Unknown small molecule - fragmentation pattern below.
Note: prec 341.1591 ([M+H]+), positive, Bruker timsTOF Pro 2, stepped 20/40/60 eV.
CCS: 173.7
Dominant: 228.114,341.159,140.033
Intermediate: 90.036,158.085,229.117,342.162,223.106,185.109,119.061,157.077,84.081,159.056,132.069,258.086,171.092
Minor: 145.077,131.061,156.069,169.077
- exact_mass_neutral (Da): 340.1511
- Precursor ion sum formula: C16H20F3N4O+
- MS2 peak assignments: 228.114 C13H14N3O+, 223.106 C9H14F3N2O+, 185.109 C9H14FN2O+, 158.085 C7H11FN2O+, 157.077 C7H10FN2O+, 140.033 C4H5F3NO+, 132.069 C5H9FN2O+, 84.081 C5H10N+
- What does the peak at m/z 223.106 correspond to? C9H14F3N2O+
- Fragment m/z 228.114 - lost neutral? C3H6F3N
- Signature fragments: 84.081 = tetrahydropyridinium (piperidine type)
- Formula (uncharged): C16H19F3N4O
- What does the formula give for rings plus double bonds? 8
- Substructures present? urea; benzene ring; piperidine; imidazole; trifluoromethyl
- Give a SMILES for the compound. CN(CC(F)(F)F)C(=O)N1CCCCC1c1nc2ccccc2[nH]1
